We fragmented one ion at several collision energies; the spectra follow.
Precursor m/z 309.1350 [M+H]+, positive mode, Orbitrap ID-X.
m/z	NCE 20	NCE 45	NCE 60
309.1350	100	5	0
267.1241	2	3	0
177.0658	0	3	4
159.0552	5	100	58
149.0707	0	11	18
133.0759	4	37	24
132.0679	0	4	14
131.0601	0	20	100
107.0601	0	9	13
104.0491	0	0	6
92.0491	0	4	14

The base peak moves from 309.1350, C17H17N4O2+, at the lowest energy to 131.0601, C8H7N2+, at the highest.
Which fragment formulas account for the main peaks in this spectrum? 159.0552 C9H7N2O+; 149.0707 C8H9N2O+; 133.0759 C8H9N2+; 132.0679 C8H8N2+; 131.0601 C8H7N2+; 107.0601 C6H7N2+; 92.0491 C6H6N+. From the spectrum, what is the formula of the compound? C17H16N4O2. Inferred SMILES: c1ccc2ncn(C)c2c1C(=O)Nc1ccc(NC(C)=O)cc1.
